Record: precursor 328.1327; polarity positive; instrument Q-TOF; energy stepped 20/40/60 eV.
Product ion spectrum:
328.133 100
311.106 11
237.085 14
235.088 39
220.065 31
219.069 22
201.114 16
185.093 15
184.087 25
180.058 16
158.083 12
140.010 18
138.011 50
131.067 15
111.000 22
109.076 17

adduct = [M+H]+
neutral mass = 327.1251
candidate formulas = C17H18ClN5 (+1.1 ppm), C11H22FN3O5S (-3.0 ppm), C12H18FN7OS (-7.1 ppm), C9H19ClFN7O3 (+9.9 ppm); 51 CHNOPSFCl formulas within 10 ppm
formula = C17H18ClN5
fragments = 235.088 C12H14ClN3+, 220.065 C11H11ClN3+, 219.069 C12H12ClN2+, 184.087 C11H10N3+, 111.000 C6H4Cl+
smiles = CC(C)c1c(NCc2cncnc2)cnn1-c1ccccc1Cl
